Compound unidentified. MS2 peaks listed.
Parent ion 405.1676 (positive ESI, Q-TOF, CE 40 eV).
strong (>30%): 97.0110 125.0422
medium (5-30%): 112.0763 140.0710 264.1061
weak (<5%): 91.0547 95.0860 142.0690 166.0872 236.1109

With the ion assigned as [M+H]+, the free molecule has mass 405.1676 - 1.0073 = 404.1603.
Candidates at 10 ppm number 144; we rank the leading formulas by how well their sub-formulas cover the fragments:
C18H29FN2O3S2 -0.1 ppm, 100%
C16H23F3N6OS -0.7 ppm, 100%
C13H21F5N6O3 +2.0 ppm, 100%
C21H28N2O2S2 +2.7 ppm, 100%
C10H23ClF2N10O3 -2.0 ppm, 99%
Fragments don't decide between C21H28N2O2S2 and C13H21F5N6O3 here. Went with C21H28N2O2S2 (+2.7 ppm, RDBE 9).
The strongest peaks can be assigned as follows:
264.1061 C14H18NO2S+, loss of C7H11NS
140.0710 C7H10NO2+, loss of C14H19NS2
125.0422 C7H9S+, loss of C14H20N2O2S
112.0763 C6H10NO+, loss of C15H19NOS2
97.0110 C5H5S+, loss of C16H24N2O2S
Formula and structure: C21H28N2O2S2; CC(Cc1cccs1)NC(=O)C1CCCC1C(=O)NC(C)Cc1cccs1
